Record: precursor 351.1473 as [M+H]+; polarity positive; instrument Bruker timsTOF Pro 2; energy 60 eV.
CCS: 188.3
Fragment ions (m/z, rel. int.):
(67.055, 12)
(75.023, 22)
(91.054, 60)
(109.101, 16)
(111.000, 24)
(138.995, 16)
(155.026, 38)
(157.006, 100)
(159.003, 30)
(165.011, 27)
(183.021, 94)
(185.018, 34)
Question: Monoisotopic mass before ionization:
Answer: 350.1397
Question: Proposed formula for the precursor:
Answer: C18H24ClN2O3+
Question: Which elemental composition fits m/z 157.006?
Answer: C7H6ClO2+
Question: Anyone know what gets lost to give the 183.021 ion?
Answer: C9H16N2O
Question: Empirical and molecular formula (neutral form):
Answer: C18H23ClN2O3
Question: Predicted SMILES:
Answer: O=C(NCc1cc(Cl)c2c(c1)OCCO2)N1CCC2(CCCC2)C1
Question: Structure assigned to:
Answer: N-[(8-chloro-2,3-dihydro-1,4-benzodioxin-6-yl)methyl]-2-azaspiro[4.4]nonane-2-carboxamide
